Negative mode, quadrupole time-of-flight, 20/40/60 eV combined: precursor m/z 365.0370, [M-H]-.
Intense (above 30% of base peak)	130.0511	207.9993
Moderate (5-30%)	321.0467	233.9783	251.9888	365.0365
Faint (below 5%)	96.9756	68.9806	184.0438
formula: C16H15ClN2O4S
fragments: 321.0467 C15H14ClN2O2S-; 233.9783 C11H5ClNOS-; 207.9993 C10H7ClNS-; 130.0511 C5H8NO3-
smiles: O=C(O)C1COCCN1C(=O)Cc1csc(-c2ccccc2Cl)n1
